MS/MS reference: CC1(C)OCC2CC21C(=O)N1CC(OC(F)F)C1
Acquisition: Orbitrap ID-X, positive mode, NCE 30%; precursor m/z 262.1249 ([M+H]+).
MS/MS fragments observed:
# S (> 30 %)
111.0803 [C7H11O+] / 139.0752 [C8H11O2+] / 162.0724 [C7H10F2NO+] / 262.1252 [C12H18F2NO3+]
# M (5–30 %)
55.0541 [C4H7+] / 56.0130 [C2H2NO+] / 67.0540 [C5H7+] / 93.0697 [C7H9+] / 95.0490 [C6H7O+] / 102.0348 [C4H5FNO+] / 164.0882 [C7H12F2NO+] / 244.1148 [C12H16F2NO2+]
